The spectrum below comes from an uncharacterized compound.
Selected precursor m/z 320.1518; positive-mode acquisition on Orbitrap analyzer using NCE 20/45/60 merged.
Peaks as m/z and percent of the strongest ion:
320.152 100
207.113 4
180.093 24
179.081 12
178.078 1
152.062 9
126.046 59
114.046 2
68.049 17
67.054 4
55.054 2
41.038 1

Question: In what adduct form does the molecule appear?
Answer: [M+H]+
Question: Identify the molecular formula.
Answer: C15H18FN5O2
Question: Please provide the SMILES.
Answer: c1ncnc(N2CCC(N3CC(=O)N(C4CC4)C3=O)CC2)c1F
